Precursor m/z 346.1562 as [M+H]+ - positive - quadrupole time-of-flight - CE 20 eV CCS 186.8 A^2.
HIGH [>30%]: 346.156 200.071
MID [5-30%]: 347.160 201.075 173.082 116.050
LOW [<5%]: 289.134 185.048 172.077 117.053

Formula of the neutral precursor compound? C21H19N3O2. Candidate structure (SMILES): c1(C#N)ccc(CN(C)C(=O)c2c[nH]cc2-c2ccccc2OC)cc1.
